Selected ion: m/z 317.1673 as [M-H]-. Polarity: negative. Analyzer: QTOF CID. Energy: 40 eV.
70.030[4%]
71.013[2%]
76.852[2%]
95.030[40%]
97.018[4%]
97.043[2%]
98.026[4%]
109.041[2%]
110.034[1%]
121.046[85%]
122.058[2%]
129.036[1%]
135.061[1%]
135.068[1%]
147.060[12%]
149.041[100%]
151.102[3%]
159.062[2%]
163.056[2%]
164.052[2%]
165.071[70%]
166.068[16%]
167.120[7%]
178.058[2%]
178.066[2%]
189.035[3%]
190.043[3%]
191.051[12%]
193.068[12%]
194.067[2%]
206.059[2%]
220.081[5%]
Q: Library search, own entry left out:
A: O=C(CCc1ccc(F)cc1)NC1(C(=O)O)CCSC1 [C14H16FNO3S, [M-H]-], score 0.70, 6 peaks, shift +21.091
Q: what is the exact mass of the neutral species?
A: 318.1744
Q: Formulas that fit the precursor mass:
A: C10H25ClF2N6O (-0.2 ppm), C18H23FN2O2 (+0.7 ppm), C10H22N8O4 (-5.7 ppm), C12H25F3N2O4 (-6.5 ppm), C14H19FN8 (+9.1 ppm); 25 CHNOPSFCl formulas within 10 ppm
Q: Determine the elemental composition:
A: C18H23FN2O2
Q: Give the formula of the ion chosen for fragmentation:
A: C18H22FN2O2-
Q: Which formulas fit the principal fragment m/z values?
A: 149.041 C9H6FO-; 121.046 C8H6F-; 95.030 C6H4F-
Q: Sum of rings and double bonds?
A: 8
Q: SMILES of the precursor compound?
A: CCC(CC)c1cc(CNC(=O)CCc2ccc(F)cc2)on1
Q: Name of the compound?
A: 3-(4-fluorophenyl)-N-{[3-(pentan-3-yl)-1,2-oxazol-5-yl]methyl}propanamide
